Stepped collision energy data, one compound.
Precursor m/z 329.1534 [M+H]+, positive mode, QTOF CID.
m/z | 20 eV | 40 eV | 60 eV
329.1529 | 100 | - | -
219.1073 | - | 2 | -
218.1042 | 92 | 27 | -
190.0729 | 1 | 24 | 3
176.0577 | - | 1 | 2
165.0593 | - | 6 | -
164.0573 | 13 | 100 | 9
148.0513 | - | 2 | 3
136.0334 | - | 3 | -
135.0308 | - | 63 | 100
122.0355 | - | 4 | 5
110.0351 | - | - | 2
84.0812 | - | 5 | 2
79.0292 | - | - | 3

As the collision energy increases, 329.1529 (C16H18FN6O+) gives way to 135.0308 (C5H3N4O+) as the dominant ion.
{"fragments": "218.1042 C10H12N5O+, 190.0729 C8H8N5O+, 164.0573 C6H6N5O+, 135.0308 C5H3N4O+", "formula": "C16H17FN6O", "smiles": "O=c1nc(N2CCC(Nc3ccc(F)cc3)CC2)[nH]c2[nH]ncc12"}
